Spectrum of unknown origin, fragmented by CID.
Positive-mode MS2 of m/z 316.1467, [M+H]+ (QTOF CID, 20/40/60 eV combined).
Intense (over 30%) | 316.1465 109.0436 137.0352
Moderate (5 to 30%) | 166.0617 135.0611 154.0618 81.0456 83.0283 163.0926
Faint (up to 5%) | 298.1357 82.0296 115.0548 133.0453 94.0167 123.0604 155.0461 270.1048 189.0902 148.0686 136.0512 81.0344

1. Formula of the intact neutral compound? C17H18FN3O2
2. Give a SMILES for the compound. COc1ccc(C(=O)N2CCCC2Cc2ccc(F)cc2)nn1
